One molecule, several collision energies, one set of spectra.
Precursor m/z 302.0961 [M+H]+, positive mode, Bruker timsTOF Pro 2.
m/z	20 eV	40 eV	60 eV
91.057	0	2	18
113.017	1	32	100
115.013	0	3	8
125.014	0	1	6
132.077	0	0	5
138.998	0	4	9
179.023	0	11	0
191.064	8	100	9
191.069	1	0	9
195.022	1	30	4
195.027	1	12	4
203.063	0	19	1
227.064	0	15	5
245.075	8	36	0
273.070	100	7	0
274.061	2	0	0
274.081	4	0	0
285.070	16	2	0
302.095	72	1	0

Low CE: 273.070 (C14H13N2O2S+) most intense. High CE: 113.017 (C4H5N2S+) most intense.
{"formula": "C15H15N3O2S", "smiles": "O=C1CC(C(=O)Nc2nc(Cc3ccccc3)cs2)CN1"}
